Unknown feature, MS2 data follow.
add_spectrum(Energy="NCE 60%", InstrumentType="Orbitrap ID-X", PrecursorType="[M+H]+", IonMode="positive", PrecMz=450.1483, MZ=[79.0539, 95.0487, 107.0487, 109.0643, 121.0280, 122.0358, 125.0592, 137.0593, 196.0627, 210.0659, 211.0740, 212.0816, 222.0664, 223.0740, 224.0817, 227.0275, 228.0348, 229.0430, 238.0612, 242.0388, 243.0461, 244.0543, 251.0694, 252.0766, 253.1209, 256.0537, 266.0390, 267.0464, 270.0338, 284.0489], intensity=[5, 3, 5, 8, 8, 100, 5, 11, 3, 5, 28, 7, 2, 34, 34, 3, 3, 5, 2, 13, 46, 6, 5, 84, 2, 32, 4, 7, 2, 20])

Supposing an [M+H]+ ion, M works out to 450.1483 - 1.0073 = 449.1410 Da.
118 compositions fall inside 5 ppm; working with C24H23N3O4S (+0.2 ppm; RDBE 15).
Explaining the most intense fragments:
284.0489 C14H10N3O2S+, loss of C10H14O2
256.0537 C13H10N3OS+, loss of C11H14O3
244.0543 C12H10N3OS+, loss of C12H14O3
242.0388 C12H8N3OS+, loss of C12H16O3
137.0593 C8H9O2+, loss of C16H15N3O2S
121.0280 C7H5O2+, loss of C17H19N3O2S
109.0643 C7H9O+, loss of C17H15N3O3S
The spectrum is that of N-(6-isopropyl-5-oxo-5,6-dihydropyrido[2,3-b][1,5]benzothiazepin-9-yl)-2-(2-methoxyphenoxy)acetamide, C24H23N3O4S, SMILES c1(OC)ccccc1OCC(=O)Nc1ccc2c(c1)Sc1ncccc1C(=O)N2C(C)C.
